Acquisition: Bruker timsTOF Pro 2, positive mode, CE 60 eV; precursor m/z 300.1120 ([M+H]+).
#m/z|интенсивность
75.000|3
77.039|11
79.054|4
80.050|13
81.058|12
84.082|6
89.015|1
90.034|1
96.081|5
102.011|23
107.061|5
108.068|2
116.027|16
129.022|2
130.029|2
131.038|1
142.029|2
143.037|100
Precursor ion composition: C13H19ClN3O3+. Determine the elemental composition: C13H18ClN3O3. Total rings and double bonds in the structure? 6. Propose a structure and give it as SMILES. Cc1nn(CC(=O)NC2(C(=O)O)CCCC2)c(C)c1Cl.
